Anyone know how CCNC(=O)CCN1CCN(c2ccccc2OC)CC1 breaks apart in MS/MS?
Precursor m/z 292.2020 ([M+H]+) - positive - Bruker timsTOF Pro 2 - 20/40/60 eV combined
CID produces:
# big peaks (> 30 %)
190.111 [C11H14N2O+], 205.135 [C12H17N2O+], 292.203 [C16H26N3O2+]
# mid-size peaks (5–30 %)
134.061 [C8H8NO+], 162.093 [C10H12NO+], 175.088 [C10H11N2O+]
# small peaks (≤ 5 %)
70.067 [C4H8N+], 106.066 [C7H8N+], 120.045 [C7H6NO+], 177.103 [C10H13N2O+], 189.103 [C11H13N2O+]
